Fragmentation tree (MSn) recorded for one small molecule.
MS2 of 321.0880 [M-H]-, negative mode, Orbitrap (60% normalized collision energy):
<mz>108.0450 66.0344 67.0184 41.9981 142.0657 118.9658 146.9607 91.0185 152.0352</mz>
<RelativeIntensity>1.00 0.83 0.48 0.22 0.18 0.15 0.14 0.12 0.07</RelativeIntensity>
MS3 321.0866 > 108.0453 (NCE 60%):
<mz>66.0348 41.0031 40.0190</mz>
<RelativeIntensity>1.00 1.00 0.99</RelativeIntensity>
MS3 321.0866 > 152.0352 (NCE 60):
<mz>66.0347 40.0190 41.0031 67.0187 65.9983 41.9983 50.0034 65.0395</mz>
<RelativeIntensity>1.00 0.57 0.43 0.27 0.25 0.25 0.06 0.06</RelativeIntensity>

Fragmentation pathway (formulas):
C18H13N2O4- -(C12H7NO3)-> C6H6NO-
C18H13N2O4- -(C11H7NO)-> C7H6NO3-
Neutral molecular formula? C18H14N2O4. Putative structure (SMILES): O=C(Nc1cc(O)cc(C(=O)O)c1)Nc1ccc2ccccc2c1. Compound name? FzM1.8.
